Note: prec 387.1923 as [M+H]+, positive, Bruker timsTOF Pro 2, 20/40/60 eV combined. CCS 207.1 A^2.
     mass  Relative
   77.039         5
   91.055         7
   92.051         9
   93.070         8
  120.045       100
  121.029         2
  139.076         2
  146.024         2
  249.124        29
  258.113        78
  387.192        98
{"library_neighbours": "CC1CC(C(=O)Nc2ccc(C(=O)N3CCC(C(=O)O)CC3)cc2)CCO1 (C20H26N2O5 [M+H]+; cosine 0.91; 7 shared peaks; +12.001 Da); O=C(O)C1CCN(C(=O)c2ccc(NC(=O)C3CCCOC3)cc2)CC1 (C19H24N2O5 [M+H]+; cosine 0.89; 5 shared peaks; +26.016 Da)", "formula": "C21H26N2O5", "fragments": "258.113 C15H16NO3+, 249.124 C13H17N2O3+, 120.045 C7H6NO+", "diagnostic_ions": "77.039 = phenyl", "smiles": "O=C(O)C1CCN(C(=O)c2ccc(NC(=O)C3CC34CCOCC4)cc2)CC1"}
